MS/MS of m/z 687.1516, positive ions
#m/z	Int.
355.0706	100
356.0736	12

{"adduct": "[2M+Na]+", "formula": "C14H15F3N2O2S", "instrument": "Bruker timsTOF Pro 2", "collision_energy": "40 eV", "ccs": "243.7"}
